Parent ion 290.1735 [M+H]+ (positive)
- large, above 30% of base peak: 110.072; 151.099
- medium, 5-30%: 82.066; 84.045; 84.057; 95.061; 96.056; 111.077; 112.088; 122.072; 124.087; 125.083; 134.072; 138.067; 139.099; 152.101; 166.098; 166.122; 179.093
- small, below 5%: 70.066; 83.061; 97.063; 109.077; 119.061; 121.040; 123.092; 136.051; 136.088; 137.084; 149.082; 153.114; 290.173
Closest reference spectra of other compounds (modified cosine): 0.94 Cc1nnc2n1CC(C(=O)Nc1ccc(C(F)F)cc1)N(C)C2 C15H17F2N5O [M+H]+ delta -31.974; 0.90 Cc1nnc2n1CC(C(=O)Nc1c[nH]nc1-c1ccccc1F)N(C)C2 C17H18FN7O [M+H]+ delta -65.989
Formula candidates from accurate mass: C13H19N7O (+3.9 ppm), C17H23NO3 (-5.4 ppm), C18H21F2N (+7.0 ppm), C8H19F4N7 (+8.4 ppm), C14H24FNO4 (-9.4 ppm); 15 CHNOPSFCl formulas within 10 ppm
Molecular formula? C13H19N7O
For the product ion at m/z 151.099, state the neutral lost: C6H9N3O
What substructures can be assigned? amide; tertiary amine; pyrazole
Tentative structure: CCn1cc(NC(=O)C2Cn3c(C)nnc3CN2C)cn1
Molecule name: N-(1-ethyl-1H-pyrazol-4-yl)-3,7-dimethyl-5H,6H,7H,8H-[1,2,4]triazolo[4,3-a]pyrazine-6-carboxamide
Which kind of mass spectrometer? Bruker timsTOF Pro 2
CE: 40 eV
CCS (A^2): 172.8
